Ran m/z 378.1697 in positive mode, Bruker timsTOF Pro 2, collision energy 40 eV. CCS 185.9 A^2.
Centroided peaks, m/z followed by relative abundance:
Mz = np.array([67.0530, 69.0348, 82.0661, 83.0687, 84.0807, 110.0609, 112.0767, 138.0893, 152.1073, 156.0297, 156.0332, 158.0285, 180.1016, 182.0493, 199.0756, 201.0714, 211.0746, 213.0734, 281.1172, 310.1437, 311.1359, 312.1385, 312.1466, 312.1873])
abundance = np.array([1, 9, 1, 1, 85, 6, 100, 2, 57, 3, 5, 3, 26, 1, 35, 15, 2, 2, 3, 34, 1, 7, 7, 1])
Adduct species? [M+H]+
Proposed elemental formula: C18H24ClN5O2
Are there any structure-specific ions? 84.0807 = tetrahydropyridinium (piperidine type)
Name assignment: 5-chloro-4-[4-(1-cyclopropanecarbonylpiperidine-3-carbonyl)piperazin-1-yl]pyrimidine
Deduced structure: O=C(C1CCCN(C(=O)C2CC2)C1)N1CCN(c2ncncc2Cl)CC1
